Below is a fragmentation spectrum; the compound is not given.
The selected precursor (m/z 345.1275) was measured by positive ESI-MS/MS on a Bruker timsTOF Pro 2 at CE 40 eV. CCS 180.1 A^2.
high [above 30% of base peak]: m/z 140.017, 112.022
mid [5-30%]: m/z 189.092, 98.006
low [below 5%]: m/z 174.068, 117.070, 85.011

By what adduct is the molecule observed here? [M+H]+. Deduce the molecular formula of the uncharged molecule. C18H20N2O3S. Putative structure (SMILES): O=C(CCc1cscn1)N1CCCC1c1cccc2c1OCCO2. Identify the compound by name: 1-[2-(2,3-dihydro-1,4-benzodioxin-5-yl)pyrrolidin-1-yl]-3-(1,3-thiazol-4-yl)propan-1-one.
